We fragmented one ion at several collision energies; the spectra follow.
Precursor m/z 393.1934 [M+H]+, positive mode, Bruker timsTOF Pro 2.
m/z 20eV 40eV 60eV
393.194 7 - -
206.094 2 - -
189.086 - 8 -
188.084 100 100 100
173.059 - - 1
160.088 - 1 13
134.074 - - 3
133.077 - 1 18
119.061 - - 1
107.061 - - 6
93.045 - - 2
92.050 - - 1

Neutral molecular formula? C22H24N4O3. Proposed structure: Cc1cc(C)n2nc(C)c(C(=O)N3CCC(C(=O)O)(c4ccccc4)CC3)c2n1.
